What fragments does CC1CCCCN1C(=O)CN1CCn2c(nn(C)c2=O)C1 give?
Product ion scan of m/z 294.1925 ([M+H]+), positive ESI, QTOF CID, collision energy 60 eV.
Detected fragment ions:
140.083 (100) | 114.067 (50) | 138.067 (41) |
167.094 (19) | 83.061 (18) | 81.045 (15) |
110.072 (9) | 126.067 (9) | 69.045 (6) |
112.087 (6) | 95.060 (4) | 71.061 (4) |
99.056 (4) | 68.049 (3) | 70.029 (3)
Collision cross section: 176.4
